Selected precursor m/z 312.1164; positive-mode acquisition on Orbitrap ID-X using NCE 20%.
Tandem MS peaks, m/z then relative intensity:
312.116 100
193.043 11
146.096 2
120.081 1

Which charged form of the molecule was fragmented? [M+H]+
Possible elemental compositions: C17H17N3OS (-0.4 ppm), C9H19ClFN7S (-1.3 ppm), C15H19FNO3P (+1.5 ppm), C14H18FN3O2S (-4.0 ppm); 18 CHNOPSFCl formulas within 5 ppm
Which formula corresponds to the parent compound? C17H17N3OS
Which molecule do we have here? 2-(4-phenylpiperazin-1-yl)benzo[d]thiazol-6-ol
Output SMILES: Oc1ccc2nc(N3CCN(c4ccccc4)CC3)sc2c1
